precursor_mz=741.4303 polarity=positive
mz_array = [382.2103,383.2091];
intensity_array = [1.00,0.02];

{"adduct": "[2M+Na]+", "formula": "C20H29N3O3", "precursor_ion": "C40H58N6NaO6+", "fragments": "382.2103 C20H29N3NaO3+", "rdbe": "8", "instrument": "Bruker timsTOF Pro 2", "collision_energy": "20 eV", "ccs": "271.5"}
